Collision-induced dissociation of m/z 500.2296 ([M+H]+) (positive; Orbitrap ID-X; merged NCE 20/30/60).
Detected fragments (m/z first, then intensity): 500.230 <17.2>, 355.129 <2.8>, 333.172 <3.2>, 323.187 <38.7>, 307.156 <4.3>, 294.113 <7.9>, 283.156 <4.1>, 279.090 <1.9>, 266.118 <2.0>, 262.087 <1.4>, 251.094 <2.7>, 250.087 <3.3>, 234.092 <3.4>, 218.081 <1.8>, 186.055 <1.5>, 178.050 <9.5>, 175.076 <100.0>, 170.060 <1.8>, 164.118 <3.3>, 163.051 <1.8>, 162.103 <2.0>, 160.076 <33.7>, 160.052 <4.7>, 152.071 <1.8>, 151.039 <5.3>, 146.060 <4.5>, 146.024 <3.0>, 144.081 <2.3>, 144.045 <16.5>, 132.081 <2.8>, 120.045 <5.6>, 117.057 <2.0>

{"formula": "C28H29N5O4", "smiles": "COc1cccc2c1OC1(C)CC2NC(=O)N1c1cccc(C(=O)N2CCN(c3ccccn3)CC2)c1"}
